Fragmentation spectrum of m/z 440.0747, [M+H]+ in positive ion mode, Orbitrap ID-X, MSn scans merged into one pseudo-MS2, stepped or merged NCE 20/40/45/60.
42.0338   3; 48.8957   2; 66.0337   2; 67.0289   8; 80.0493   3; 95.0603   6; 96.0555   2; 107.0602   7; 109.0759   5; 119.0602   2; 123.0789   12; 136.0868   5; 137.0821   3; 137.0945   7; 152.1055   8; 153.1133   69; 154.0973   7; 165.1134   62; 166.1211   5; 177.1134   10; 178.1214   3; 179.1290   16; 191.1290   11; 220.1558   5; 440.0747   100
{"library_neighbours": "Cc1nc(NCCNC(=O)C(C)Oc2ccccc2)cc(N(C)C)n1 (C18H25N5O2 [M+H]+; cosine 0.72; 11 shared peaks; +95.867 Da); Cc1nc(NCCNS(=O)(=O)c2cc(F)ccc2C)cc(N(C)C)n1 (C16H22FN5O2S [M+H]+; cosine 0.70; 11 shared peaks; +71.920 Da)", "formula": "C17H22BrN5O2S", "precursor_ion": "C17H23BrN5O2S+", "fragments": "179.1290 C9H15N4+, 165.1134 C8H13N4+, 153.1133 C7H13N4+", "smiles": "Cc1cc(N(C)C)nc(N2CCN(S(=O)(=O)c3ccc(Br)cc3)CC2)n1"}
